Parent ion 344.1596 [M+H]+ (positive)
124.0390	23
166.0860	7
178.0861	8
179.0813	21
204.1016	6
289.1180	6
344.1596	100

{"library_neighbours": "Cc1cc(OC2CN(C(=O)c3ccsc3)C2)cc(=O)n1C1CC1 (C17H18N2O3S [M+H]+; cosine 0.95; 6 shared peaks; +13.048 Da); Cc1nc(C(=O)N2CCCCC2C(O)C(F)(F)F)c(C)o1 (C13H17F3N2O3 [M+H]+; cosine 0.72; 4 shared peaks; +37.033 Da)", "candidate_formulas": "C12H30N3O2PS2 (+1.8 ppm), C18H21N3O4 (-2.6 ppm), C12H26ClN3O6 (+3.8 ppm); 24 CHNOPSFCl formulas within 5 ppm", "formula": "C18H21N3O4", "fragments": "179.0813 C9H11N2O2+, 178.0861 C10H12NO2+, 124.0390 C6H6NO2+", "smiles": "Cc1noc(C)c1C(=O)N1CC(Oc2cc(C)n(C3CC3)c(=O)c2)C1", "instrument": "Orbitrap ID-X", "collision_energy": "20% (normalized)"}
